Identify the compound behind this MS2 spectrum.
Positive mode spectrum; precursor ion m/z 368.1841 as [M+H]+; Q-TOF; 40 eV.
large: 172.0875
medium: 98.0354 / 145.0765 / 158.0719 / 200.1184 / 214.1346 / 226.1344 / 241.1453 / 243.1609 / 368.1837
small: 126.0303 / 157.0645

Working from [M+H]+: M = 368.1841 - 1.0073 = 367.1768 Da.
Only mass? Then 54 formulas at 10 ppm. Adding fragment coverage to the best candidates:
C15H22FN7O3 0.0 ppm, 100%
C16H26N5O3P -1.4 ppm, 100%
C18H21N7O2 +3.1 ppm, 100%
C15H25N7O2S -6.0 ppm, 100%
Fragment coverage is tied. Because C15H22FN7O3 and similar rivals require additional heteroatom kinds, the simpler C18H21N7O2 is chosen (+3.1 ppm; RDBE 12).
Explained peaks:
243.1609 C14H19N4+, loss of C4H3N3O2
241.1453 C14H17N4+, loss of C4H5N3O2
226.1344 C14H16N3+, loss of C4H6N4O2
214.1346 C13H16N3+, loss of C5H6N4O2
200.1184 C12H14N3+, loss of C6H8N4O2
172.0875 C10H10N3+, loss of C8H12N4O2
158.0719 C9H8N3+, loss of C9H14N4O2
145.0765 C9H9N2+, loss of C9H13N5O2
98.0354 C3H4N3O+, loss of C15H18N4O
Everything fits CC1(C)Cc2c(cnn2-c2ccncc2)CN(C(=O)Cn2cn[nH]c2=O)C1, a C18H21N7O2 molecule.
